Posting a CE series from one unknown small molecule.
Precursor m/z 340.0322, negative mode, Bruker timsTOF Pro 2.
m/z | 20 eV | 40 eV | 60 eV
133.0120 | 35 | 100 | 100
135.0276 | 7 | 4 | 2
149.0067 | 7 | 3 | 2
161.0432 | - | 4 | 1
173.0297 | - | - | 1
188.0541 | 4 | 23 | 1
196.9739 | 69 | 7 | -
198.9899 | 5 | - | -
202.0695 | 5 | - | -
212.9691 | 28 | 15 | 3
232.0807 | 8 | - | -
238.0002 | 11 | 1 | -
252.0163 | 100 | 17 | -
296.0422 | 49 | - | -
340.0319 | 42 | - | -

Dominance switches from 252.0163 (C11H10NO2S2-) to 133.0120 (C8H5S-) across the collision energy range.
Q: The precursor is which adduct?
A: [M-H]-
Q: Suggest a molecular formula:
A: C14H15NO5S2
Q: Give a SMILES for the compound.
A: CC1OCCN(S(=O)(=O)c2csc3ccccc23)C1C(=O)O
